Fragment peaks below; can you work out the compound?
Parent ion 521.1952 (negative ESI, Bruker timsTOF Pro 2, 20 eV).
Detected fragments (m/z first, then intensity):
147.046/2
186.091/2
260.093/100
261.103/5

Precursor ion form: [2M-H]-
Empirical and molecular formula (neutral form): C14H15NO4
Structure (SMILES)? O=C(O)C1COCCN1C(=O)C1Cc2ccccc21
